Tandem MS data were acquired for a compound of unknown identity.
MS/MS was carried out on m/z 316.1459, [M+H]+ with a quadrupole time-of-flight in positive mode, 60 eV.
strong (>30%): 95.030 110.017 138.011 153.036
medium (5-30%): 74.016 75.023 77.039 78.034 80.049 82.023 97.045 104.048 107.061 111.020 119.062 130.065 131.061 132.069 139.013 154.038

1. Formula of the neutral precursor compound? C17H18FN3O2
2. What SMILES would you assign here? COc1ccc(F)cc1C(=O)NC1CCN(c2ccccn2)C1
